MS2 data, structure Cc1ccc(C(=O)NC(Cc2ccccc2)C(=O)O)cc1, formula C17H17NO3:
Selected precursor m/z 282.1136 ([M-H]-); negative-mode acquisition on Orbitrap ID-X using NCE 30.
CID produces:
big peaks: 91.054 [C7H7-], 134.060 [C8H8NO-], 238.122 [C16H16NO-]. mid-size peaks: 41.998 [CNO-], 146.060 [C9H8NO-], 147.044 [C9H7O2-], 282.112 [C17H16NO3-]. small peaks: 116.050 [C8H6N-].
